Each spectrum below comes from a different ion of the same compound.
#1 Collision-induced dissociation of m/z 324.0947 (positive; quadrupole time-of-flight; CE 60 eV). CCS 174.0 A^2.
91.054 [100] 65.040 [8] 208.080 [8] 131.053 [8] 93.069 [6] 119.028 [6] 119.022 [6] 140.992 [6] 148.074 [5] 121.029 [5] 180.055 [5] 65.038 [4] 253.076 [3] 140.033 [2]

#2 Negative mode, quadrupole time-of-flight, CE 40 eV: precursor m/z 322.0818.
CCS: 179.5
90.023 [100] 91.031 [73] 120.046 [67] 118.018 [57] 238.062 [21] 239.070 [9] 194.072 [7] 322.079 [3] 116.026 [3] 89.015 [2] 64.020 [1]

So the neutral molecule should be 323.0874 from 324.0947 as [M+H]+; 323.0891 from 322.0818 as [M-H]-.
- Anyone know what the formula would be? C15H12F3N3O2
- Major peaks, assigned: from the [M-H]- precursor, 238.062 C13H8N3O2-, 194.072 C12H8N3-, 120.046 C7H6NO-, 118.018 C6H2N2O-, 116.026 C6H2N3-
- Proposed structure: N#Cc1c[nH]c(C(=O)NCc2ccc(OCC(F)(F)F)cc2)c1
